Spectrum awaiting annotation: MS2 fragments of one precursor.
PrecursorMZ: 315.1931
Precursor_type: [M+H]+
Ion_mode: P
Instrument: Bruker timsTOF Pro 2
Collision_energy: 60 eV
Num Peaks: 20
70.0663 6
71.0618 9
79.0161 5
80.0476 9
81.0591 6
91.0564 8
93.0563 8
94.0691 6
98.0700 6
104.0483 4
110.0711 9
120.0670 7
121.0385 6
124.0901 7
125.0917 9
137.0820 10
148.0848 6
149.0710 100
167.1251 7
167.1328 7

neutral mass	314.1855
fragments	149.0710 C8H9N2O+; 137.0820 C6H9N4+; 110.0711 C5H8N3+; 93.0563 C6H7N+; 80.0476 C5H6N+
formula	C16H22N6O
rdbe	9
smiles	Cn1ccnc1N1CCN(C(=O)c2[nH]nc3c2CCCC3)CC1
